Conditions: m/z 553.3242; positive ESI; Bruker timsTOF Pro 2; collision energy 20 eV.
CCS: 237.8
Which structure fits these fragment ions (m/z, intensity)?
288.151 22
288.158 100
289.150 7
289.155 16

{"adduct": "[2M+Na]+", "neutral_mass": "265.1678", "formula": "C15H23NO3", "fragments": "288.158 C15H23NNaO3+", "rdbe": "5"}
